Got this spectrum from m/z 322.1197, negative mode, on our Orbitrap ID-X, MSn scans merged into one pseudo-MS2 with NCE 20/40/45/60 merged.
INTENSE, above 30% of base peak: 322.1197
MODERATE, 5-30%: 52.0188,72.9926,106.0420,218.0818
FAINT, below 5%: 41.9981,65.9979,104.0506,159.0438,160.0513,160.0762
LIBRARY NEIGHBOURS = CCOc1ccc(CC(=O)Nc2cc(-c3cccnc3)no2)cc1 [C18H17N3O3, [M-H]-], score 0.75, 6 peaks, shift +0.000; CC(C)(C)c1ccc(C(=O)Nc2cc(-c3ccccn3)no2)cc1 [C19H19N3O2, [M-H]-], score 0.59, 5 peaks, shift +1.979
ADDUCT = [M-H]-
FORMULA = C18H17N3O3
NAME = 3-(2-METHOXYPHENYL)-N-[3-(PYRIDIN-3-YL)-1,2-OXAZOL-5-YL]PROPANAMIDE
SMILES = COc1ccccc1CCC(=O)Nc1cc(-c2cccnc2)no1
